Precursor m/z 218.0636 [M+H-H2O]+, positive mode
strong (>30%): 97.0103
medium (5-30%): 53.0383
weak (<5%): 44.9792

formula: C12H13NO2S
fragments: 97.0103 C5H5S+
smiles: c1csc(Cn2c(C)cc(C(=O)O)c2C)c1
instrument: Orbitrap ID-X
collision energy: NCE 60
